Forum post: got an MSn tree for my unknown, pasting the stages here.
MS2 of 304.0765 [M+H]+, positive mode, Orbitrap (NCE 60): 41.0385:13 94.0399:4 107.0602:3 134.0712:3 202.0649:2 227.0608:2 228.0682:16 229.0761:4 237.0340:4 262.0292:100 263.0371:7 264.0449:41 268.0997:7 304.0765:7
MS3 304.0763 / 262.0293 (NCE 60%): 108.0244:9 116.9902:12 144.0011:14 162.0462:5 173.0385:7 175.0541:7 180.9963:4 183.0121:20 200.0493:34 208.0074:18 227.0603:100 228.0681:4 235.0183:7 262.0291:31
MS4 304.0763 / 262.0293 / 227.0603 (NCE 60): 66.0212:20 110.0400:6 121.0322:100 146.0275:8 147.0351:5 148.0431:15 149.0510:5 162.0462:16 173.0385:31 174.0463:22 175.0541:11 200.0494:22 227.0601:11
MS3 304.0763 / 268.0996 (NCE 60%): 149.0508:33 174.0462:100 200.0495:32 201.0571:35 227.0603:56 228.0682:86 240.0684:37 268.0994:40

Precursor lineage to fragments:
C14H12ClFN5+, minus C3H6 gives C11H6ClFN5+, minus Cl gives C11H6FN5+
C14H12ClFN5+, minus ClH gives C14H11FN5+
formula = C14H11ClFN5
smiles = Fc1ccc(Nc2ncnc3c2ncn3C2CC2)cc1Cl
